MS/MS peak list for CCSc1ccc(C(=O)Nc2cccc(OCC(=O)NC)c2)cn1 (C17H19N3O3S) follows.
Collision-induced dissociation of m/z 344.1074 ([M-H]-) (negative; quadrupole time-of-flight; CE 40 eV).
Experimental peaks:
strong (>30%): 134.0248 [C7H4NO2-] 271.0556 [C14H11N2O2S-] 243.0238 [C12H7N2O2S-]
medium (5-30%): 147.0561 [C8H7N2O-] 242.0154 [C12H6N2O2S-] 200.0178 211.0508 [C12H7N2O2-] 273.0707 [C14H13N2O2S-] 215.0286 [C11H7N2OS-] 138.0389 [C7H8NS-]
weak (<5%): 110.0068 [C5H4NS-] 256.0545 [C13H10N3OS-] 258.0702 [C13H12N3OS-] 286.1031 [C15H16N3OS-] 148.0397 [C8H6NO2-] 188.0180
